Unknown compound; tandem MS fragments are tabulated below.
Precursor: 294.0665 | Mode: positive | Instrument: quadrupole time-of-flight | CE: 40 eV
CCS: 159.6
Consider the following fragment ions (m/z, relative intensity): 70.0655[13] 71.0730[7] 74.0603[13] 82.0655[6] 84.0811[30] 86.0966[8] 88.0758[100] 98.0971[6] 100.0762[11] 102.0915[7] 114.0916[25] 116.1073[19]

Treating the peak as [M+H]+ leaves a neutral of 294.0665 - 1.0073 = 293.0592 Da.
Mass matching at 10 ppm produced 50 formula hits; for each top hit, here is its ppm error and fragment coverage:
C6H14F3N5OS2 +0.1 ppm, 100%
C12H17Cl2NO3 +2.3 ppm, 100%
C9H16N3O4PS -2.4 ppm, 100%
C11H17ClNO4P +2.9 ppm, 100%
C10H16ClN3O3S -3.0 ppm, 100%
Equal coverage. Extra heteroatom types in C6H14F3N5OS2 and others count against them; C12H17Cl2NO3 stands (+2.3 ppm, RDBE 4).
Fragment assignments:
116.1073 C6H14NO+, loss of C6H4Cl2O2
114.0916 C6H12NO+, loss of C6H6Cl2O2
88.0758 C4H10NO+, loss of C8H8Cl2O2
84.0811 C5H10N+, loss of C7H8Cl2O3
74.0603 C3H8NO+, loss of C9H10Cl2O2
Substructure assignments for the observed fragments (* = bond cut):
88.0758 *CN(C)CCO
74.0603 *N(C)CCO
Here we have 1-(2,6-dichlorophenoxy)-3-[(2-hydroxyethyl)(methyl)amino]propan-2-ol, C12H17Cl2NO3, whose SMILES is CN(CCO)CC(O)COc1c(Cl)cccc1Cl.
